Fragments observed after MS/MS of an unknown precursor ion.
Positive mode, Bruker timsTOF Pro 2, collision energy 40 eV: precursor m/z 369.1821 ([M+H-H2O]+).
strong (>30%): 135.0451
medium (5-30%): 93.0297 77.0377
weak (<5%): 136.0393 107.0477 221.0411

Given [M+H-H2O]+, one obtains M = 369.1821 + 17.0033 = 386.1854 Da.
Note: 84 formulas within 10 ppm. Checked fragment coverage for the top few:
C18H27FN2O6 +0.2 ppm, 99%
C21H26N2O5 +3.1 ppm, 99%
C11H24F2N8O5 +4.2 ppm, 95%
Candidate C21H26N2O5 preferred (+3.1 ppm, RDBE 10); candidates such as C18H27FN2O6 achieve the same coverage only with more heteroatom kinds.
Taking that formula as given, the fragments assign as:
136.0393 C7H6NO2+, loss of C14H19NO2
135.0451 C8H7O2+, loss of C13H18N2O2
107.0477 C7H7O+, loss of C14H18N2O3; hydroxybenzyl
77.0377 C6H5+, loss of C15H20N2O4; phenyl
Result: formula C21H26N2O5, SMILES CCOc1cc(CNC(=O)C2CCCCN2C(=O)c2ccco2)ccc1OC
